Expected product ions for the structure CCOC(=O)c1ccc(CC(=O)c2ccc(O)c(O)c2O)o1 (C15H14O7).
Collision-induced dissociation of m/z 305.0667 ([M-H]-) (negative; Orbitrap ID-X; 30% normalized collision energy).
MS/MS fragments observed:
> 123.0087 6
> 125.0243 57
> 151.0037 10
> 153.0556 8
> 159.0451 6
> 163.0400 10
> 185.0088 7
> 203.0347 21
> 204.0424 45
> 205.0502 10
> 213.0190 14
> 231.0293 100
> 233.0813 13
> 241.0137 7
> 259.0238 6
> 305.0657 34
